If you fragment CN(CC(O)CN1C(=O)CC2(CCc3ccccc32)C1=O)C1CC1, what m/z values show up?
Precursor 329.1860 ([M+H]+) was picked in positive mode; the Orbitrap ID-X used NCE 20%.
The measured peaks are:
strong (>30%): 329.186 70.065
medium (5-30%): 271.144 258.112 149.070 132.080 110.096
weak (<5%): 230.117 181.052
